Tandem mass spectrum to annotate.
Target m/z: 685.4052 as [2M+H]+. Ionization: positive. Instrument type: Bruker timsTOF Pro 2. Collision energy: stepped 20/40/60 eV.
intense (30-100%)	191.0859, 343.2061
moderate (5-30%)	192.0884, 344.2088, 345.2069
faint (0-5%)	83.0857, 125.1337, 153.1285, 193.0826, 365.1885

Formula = C17H30N2O3S
Smiles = CC1(C)CCCC(CC(=O)N2CCC(S(=O)(=O)NC3CC3)C2)C1
